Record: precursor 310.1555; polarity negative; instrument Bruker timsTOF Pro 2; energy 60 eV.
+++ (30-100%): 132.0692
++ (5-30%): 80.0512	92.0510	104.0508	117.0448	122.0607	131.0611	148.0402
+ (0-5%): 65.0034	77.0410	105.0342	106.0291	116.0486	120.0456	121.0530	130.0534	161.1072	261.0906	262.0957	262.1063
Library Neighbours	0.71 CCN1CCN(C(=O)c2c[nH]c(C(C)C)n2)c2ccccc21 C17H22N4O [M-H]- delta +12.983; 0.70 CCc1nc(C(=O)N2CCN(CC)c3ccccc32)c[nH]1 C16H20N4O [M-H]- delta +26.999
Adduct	[M-H]-
Neutral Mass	311.1634
Candidate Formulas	C18H21N3O2 (-1.9 ppm), C9H23FN7O2P (-2.3 ppm), C11H18FN9O (+3.0 ppm), C12H26ClN3O4 (+5.1 ppm); 24 CHNOPSFCl formulas within 10 ppm
Formula	C18H21N3O2
Smiles	CCN1CCN(C(=O)c2c(C)cc(C)[nH]c2=O)c2ccccc21
